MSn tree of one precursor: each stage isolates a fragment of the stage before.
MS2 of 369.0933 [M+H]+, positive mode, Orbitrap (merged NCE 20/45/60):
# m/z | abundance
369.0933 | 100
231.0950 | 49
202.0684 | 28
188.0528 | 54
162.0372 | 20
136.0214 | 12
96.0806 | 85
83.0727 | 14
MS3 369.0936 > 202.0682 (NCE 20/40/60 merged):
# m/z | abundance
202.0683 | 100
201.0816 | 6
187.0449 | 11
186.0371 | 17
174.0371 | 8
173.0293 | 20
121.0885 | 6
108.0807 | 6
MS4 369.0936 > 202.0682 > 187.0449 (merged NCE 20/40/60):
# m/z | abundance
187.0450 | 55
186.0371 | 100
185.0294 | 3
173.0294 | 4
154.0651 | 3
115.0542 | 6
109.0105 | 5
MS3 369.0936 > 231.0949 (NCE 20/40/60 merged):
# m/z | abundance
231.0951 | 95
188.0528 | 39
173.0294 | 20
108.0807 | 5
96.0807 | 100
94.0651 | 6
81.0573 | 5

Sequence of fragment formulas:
C16H21N2O4S2+ -(C4H9NO4S)-> C12H12NS+ -(CH3)-> C11H9NS+
C16H21N2O4S2+ -(C3H6O4S)-> C13H15N2S+
Formula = C16H20N2O4S2
Smiles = O=C(O)CS(=O)(=O)CCN1CCC(c2nc3ccccc3s2)CC1
